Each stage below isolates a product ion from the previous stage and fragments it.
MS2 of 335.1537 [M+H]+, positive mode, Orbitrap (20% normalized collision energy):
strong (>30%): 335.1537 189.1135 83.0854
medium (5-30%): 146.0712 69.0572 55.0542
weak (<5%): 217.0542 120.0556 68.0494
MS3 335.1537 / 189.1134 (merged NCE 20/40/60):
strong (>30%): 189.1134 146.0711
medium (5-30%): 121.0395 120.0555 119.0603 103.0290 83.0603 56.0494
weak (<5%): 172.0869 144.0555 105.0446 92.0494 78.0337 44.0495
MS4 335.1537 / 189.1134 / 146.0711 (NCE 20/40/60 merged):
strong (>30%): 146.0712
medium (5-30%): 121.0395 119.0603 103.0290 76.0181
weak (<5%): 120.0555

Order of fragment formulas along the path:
C16H23N4O2S+, minus C6H10O2S gives C10H13N4+, minus C2H5N gives C8H8N3+
{"formula": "C16H22N4O2S", "smiles": "N#Cc1ccnc(N2CCN(S(=O)(=O)CC3CCCC3)CC2)c1"}
